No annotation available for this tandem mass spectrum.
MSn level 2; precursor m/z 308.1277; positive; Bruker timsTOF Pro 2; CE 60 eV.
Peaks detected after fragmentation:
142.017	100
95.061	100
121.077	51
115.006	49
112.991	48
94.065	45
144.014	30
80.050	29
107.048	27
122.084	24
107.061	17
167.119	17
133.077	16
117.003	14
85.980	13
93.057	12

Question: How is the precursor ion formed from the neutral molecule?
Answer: [M+H]+
Question: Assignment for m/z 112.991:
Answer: C4H2ClN2+
Question: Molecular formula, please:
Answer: C14H18ClN5O
Question: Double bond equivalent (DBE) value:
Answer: 8
Question: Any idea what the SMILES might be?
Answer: Cn1cc(C2OCCCC2CNc2ncc(Cl)cn2)cn1
